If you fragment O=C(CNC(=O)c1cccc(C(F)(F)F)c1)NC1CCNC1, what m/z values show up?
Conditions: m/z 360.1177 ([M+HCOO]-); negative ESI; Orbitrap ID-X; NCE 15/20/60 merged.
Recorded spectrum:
intense, >30%: [314.112 [C14H15F3N3O2-]]
moderate, 5-30%: [41.998 [CNO-]	140.082	145.026	162.035	168.077	202.048]
faint, <5%: [44.998	182.041	184.037	228.027]
